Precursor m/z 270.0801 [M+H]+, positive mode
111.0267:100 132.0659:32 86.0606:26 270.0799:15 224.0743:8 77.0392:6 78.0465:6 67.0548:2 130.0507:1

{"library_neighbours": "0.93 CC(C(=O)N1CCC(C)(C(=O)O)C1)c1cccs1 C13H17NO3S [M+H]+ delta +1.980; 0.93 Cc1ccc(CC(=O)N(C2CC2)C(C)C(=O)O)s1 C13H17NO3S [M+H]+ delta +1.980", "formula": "C12H15NO4S", "fragments": "132.0659 C5H10NO3+, 111.0267 C6H7S+, 86.0606 C4H8NO+", "smiles": "Cc1ccc(CC(=O)N2CCOC(C(=O)O)C2)s1", "name": "4-[2-(5-methylthiophen-2-yl)acetyl]morpholine-2-carboxylic acid", "instrument": "Bruker timsTOF Pro 2", "collision_energy": "stepped 20/40/60 eV", "ccs": "157.4"}
